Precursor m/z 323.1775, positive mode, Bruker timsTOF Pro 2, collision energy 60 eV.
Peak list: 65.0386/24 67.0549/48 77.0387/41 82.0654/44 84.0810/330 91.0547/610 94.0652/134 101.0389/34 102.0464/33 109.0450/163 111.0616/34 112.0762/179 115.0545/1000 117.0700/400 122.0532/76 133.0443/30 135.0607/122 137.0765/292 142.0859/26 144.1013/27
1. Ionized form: [M+H]+
2. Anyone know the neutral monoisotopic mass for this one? 322.1693
3. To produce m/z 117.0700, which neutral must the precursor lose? C8H15FN2O3
4. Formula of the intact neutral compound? C17H23FN2O3
5. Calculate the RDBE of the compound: 7
6. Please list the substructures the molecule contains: ester, methoxy, urea, benzene ring, piperidine, aryl fluoride
7. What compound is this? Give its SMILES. COC(=O)C1CCN(C(=O)NC(C)c2ccc(C)c(F)c2)CC1
